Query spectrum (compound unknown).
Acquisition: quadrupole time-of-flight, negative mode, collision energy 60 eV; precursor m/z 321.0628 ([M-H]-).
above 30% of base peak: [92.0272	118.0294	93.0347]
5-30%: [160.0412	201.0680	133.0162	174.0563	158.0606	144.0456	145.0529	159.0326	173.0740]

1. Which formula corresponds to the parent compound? C13H14ClF3N2O2
2. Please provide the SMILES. c1(O)ccc(Cl)c(C(=O)NC2CCN(CC(F)(F)F)C2)c1
